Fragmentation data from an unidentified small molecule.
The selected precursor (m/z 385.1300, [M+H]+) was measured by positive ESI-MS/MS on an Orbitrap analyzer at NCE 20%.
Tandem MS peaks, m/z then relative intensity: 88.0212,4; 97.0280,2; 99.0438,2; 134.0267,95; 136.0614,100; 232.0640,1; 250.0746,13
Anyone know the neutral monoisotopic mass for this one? 384.1216
Elemental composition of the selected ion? C14H21N6O5S+
Can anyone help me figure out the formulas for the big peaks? 250.0746 C9H16NO5S+, 136.0614 C5H6N5+, 134.0267 C4H8NO2S+
The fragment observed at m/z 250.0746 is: C9H16NO5S+
Neutral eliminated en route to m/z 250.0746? C5H5N5
Diagnostic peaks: 136.0614 = protonated adenine
What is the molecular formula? C14H20N6O5S
RDBE: 8
Which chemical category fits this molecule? 5-deoxyribonucleosides / 5-deoxy-5-thionucleosides
Classification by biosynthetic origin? Carbohydrates / Nucleosides
Which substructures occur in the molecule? carboxylic acid, alcohol, primary amine, thioether, imidazole, pyrimidine
Putative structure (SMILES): n1cnc2c(ncn2C2OC(CSCCC(N)C(=O)O)C(O)C2O)c1N
What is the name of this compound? S-adenosylhomocysteine
Organisms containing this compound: Homo sapiens, Arabidopsis thaliana
